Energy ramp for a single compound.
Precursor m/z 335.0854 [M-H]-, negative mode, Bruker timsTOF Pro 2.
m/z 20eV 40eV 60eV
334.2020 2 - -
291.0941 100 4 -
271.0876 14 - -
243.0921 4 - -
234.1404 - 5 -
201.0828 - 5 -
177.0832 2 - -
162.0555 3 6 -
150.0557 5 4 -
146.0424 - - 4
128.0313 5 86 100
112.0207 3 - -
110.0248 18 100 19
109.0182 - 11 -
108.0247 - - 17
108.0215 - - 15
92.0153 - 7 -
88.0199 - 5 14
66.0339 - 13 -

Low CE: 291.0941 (C15H13F2N2O2-) most intense. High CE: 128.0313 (C6H4F2N-) most intense.
Q: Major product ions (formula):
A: 291.0941 C15H13F2N2O2-; 271.0876 C15H12FN2O2-; 128.0313 C6H4F2N-; 110.0248 C5H4NO2-; 108.0247 C6H3FN-; 108.0215 C6H4O2-; 66.0339 C4H4N-
Q: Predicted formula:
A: C16H14F2N2O4
Q: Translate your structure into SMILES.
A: O=C(O)c1ccc(C(=O)NC2CCN(c3c(F)cccc3F)C2)o1
